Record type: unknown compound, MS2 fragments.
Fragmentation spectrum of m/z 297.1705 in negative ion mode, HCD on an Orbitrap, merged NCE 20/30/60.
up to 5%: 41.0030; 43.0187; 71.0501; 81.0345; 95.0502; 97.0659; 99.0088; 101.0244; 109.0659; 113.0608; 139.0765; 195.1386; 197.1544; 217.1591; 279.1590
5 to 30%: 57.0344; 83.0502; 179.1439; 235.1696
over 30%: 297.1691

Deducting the [M-H]- adduct from the precursor gives 297.1705 + 1.0073 = 298.1778 Da.
Within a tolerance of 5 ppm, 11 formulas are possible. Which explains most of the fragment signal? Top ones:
C14H28F2O2S -0.1 ppm, 50%
C16H26O5 -0.8 ppm, 100%
C10H27N4O4P +2.6 ppm, 86%
C17H27FOS +3.7 ppm, 65%
C9H23FN6O4 +4.3 ppm, 83%
best_formula=C16H26O5 ppm_error=-0.8 rdbe=4
Explaining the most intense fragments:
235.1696 C15H23O2-, loss of CH2O3
179.1439 C12H19O-, loss of C4H6O4
113.0608 C6H9O2-, loss of C10H16O3
101.0244 C4H5O3-, loss of C12H20O2
95.0502 C6H7O-, loss of C10H18O4
83.0502 C5H7O-, loss of C11H18O4
57.0344 C3H5O-, loss of C13H20O4
43.0187 C2H3O-, loss of C14H22O4
41.0030 C2HO-, loss of C14H24O4
For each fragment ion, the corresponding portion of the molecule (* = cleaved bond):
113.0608 *C(O)C1CC(O)CC1*
101.0244 *C(O)C=CC(=O)O
95.0502 *C=CCCCC(*)O
83.0502 *C1CC(O)CC1*
Identification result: 4-Epi-7-epi-brefeldin A seco-acid (C16H26O5) with SMILES CC(O)CCCC=CC1CC(O)CC1C(O)C=CC(=O)O.
Pathway, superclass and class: Fatty acids; Eicosanoids
Has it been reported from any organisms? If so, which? Penicillium dodgei
